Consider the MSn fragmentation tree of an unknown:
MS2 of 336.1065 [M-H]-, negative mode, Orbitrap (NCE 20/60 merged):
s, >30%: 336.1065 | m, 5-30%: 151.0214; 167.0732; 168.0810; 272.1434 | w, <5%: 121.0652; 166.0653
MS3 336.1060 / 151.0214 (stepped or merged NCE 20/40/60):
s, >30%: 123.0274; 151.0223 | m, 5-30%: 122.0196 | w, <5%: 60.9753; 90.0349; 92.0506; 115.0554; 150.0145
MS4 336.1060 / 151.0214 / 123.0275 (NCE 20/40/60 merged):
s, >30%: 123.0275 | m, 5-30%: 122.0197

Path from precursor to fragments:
C20H18NO2S-, minus C12H11NO gives C8H7OS-, minus CO gives C7H7S-
Formula	C20H19NO2S
Smiles	Cc1ccc(S(=O)(=O)Nc2ccc(-c3ccccc3)cc2)c(C)c1
